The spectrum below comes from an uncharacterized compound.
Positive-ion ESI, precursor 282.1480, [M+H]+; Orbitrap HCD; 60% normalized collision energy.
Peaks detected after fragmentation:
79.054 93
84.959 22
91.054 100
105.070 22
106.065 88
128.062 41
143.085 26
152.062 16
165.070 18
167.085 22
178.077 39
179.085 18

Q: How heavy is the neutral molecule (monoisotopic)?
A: 281.1416
Q: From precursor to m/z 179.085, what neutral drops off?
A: C4H9NO2
Q: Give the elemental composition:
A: C18H19NO2
Q: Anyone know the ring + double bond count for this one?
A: 10
Q: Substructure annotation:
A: carbamate, benzene ring
Q: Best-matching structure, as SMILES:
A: CC(C)C1NC(=O)OC1(c1ccccc1)c1ccccc1
